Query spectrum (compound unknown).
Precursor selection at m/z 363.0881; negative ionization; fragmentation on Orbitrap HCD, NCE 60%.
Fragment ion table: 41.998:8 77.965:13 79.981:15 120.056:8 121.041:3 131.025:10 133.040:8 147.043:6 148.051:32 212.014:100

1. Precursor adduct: [M-H]-
2. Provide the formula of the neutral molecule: C14H16N6O4S
3. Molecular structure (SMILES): O=c1[nH]c2ccc(S(=O)(=O)NCc3nc(C4CCCO4)n[nH]3)cc2[nH]1
